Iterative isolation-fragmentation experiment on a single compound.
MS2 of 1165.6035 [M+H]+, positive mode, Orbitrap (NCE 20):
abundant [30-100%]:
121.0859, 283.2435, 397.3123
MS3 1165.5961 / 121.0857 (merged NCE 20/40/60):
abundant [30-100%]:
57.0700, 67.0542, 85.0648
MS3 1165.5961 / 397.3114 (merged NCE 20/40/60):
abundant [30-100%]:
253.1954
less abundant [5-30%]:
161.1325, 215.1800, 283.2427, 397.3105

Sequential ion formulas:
C56H93O25+, minus C51H80O22 gives C5H13O3+
C56H93O25+, minus C29H52O23 gives C27H41O2+
1. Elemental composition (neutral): C56H92O25
2. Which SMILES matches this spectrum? CC1CCC2(OC1)OC1CC3C4CC=C5CC(OCCC(COC6OC(CO)C(OC7OC(CO)C(O)C(O)C7O)C(O)C6O)COC6OC(CO)C(OC7OC(CO)C(O)C(O)C7O)C(O)C6O)CCC5(C)C4CCC3(C)C1C2C
3. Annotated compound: Glyco-diosgenin
